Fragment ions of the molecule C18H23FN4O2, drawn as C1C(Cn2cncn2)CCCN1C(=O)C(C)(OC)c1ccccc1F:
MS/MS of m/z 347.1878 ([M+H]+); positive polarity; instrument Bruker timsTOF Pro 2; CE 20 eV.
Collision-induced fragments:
315.1625[999] [C17H20FN4O+]
246.1297[289] [C15H17FNO+]
287.1679[132] [C16H20FN4+]
149.0405[41] [C9H6FO+]
121.0459[40] [C8H6F+]
